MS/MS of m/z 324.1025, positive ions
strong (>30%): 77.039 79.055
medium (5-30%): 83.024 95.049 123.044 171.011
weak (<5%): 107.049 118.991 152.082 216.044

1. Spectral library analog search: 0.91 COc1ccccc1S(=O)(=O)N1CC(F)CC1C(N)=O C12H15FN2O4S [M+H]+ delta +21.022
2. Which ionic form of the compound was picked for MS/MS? [M+H]+
3. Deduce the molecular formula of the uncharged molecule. C14H17N3O4S
4. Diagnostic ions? 77.039 = phenyl
5. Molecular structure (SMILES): COc1ccccc1S(=O)(=O)N1CCC(c2nc(C)no2)C1
6. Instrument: Bruker timsTOF Pro 2
7. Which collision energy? 40 eV
8. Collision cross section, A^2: 167.6
